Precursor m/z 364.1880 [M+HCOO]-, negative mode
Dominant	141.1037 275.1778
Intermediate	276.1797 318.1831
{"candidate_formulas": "C17H25N3O3 (+0.6 ppm), C12H25F4N3O2 (+4.7 ppm), C17H28ClF2N (+6.2 ppm); 16 CHNOPSFCl formulas within 10 ppm", "formula": "C17H25N3O3", "neutral_losses": "CH2O2 (formic acid from the adduct) to 318.1831", "smiles": "CCCC(NC(N)=O)C(=O)NC1CC(c2cccc(OC)c2)C1", "instrument": "Bruker timsTOF Pro 2", "collision_energy": "stepped 20/40/60 eV", "ccs": "195.7"}
